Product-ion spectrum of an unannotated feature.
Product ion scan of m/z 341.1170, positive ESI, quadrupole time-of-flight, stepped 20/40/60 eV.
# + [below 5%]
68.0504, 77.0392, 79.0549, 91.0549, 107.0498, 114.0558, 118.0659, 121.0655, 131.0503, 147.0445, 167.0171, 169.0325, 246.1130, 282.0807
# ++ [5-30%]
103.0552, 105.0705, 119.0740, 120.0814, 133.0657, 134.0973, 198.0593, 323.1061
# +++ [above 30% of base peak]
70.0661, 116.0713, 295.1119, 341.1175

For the [M+H]+ case the neutral comes to 341.1170 - 1.0073 = 340.1097 Da.
Taking C15H20N2O5S from the 83 candidates at 10 ppm (+1.3 ppm error, RDBE 7).
Fragments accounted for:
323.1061 C15H19N2O4S+, loss of water (H2O)
295.1119 C14H19N2O3S+, loss of formic acid (or H2O + CO) (CH2O2)
134.0973 C9H12N+, loss of C6H9NO5S
133.0657 C9H9O+, loss of C6H12N2O4S
120.0814 C8H10N+, loss of C7H11NO5S
116.0713 C5H10NO2+, loss of C10H11NO3S
105.0705 C8H9+, loss of C7H12N2O5S
103.0552 C8H7+, loss of C7H14N2O5S
70.0661 C4H8N+, loss of C11H13NO5S; pyrrolinium (proline/pyrrolidine immonium)
Compound: 1-{3-[4-(methylsulfamoyl)phenyl]propanoyl}pyrrolidine-2-carboxylic acid. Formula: C15H20N2O5S. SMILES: CNS(=O)(=O)c1ccc(CCC(=O)N2CCCC2C(=O)O)cc1.
Record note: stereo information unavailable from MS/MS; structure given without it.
